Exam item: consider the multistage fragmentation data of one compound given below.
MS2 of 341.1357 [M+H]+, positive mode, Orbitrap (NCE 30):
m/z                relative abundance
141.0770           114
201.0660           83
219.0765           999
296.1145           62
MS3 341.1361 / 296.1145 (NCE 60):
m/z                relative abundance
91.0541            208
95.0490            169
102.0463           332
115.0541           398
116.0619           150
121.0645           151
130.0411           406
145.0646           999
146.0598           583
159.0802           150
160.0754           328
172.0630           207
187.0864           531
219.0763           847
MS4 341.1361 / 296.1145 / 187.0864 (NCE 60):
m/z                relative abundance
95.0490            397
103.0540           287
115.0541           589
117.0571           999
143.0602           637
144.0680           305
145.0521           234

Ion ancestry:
C16H17N6O3+, minus CH3NO gives C15H14N5O2+
Identify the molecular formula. C16H16N6O3. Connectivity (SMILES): O=C(Nc1cnn(CC(N)=O)c1)c1cc(-c2cccc(OC)c2)n[nH]1.
